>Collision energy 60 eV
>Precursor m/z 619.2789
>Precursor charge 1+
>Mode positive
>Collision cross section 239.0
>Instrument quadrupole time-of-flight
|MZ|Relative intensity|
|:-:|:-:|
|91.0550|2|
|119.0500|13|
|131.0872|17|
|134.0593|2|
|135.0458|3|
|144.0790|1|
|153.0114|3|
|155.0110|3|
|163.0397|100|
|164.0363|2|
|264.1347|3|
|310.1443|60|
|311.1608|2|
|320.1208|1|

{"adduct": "[2M+H]+", "neutral_mass": "309.1365", "precursor_ion": "C38H39N2O6+", "fragments": "163.0397 C9H7O3+; 131.0872 C10H11+; 119.0500 C8H7O+", "formula": "C19H19NO3", "rdbe": "11", "smiles": "CC1Cc2ccccc2CN1C(=O)c1cccc(CC(=O)O)c1"}
